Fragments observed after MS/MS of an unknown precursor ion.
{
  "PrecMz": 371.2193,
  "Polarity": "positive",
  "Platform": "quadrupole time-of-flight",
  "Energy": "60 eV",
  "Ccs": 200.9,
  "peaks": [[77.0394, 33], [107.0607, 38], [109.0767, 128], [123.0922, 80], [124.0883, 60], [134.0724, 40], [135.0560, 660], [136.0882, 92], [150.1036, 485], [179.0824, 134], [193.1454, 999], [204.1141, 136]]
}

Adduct [M+H]+ -> M = 371.2193 - 1.0073 = 370.2120 Da
Elemental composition C19H26N6O2 (+0.8 ppm, RDBE 10), picked from 51 formulas within 10 ppm.
Sub-formulas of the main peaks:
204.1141 C11H14N3O+, loss of C8H13N3O
193.1454 C10H17N4+, loss of C9H10N2O2
179.0824 C9H11N2O2+, loss of C10H16N4
150.1036 C8H12N3+, loss of C11H15N3O2
136.0882 C7H10N3+, loss of C12H17N3O2
135.0560 C7H7N2O+, loss of C12H20N4O
124.0883 C6H10N3+, loss of C13H17N3O2
123.0922 C7H11N2+, loss of C12H16N4O2
109.0767 C6H9N2+, loss of C13H18N4O2
Observed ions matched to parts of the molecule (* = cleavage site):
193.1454 *N1CCN(c2cc(C)nc(C)n2)CC1
179.0824 *C(=O)c1n[nH]c2c1CC(C)OC2C
124.0883 *N(*)c1cc(C)nc(C)n1
109.0767 *c1cc(C)nc(C)n1
Compound: Cc1cc(N2CCN(C(=O)c3n[nH]c4c3CC(C)OC4C)CC2)nc(C)n1; Formula: C19H26N6O2
